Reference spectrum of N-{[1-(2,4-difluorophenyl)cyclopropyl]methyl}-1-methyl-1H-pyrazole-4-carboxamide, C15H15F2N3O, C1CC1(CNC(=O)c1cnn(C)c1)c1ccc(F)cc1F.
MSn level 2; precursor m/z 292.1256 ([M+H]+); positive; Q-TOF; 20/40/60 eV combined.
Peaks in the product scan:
# 30-100%
109.0404, 127.0363
# 5-30%
139.0358, 167.0673
# 0-5%
119.0298, 126.0668, 292.1262
CCS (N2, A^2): 165.1
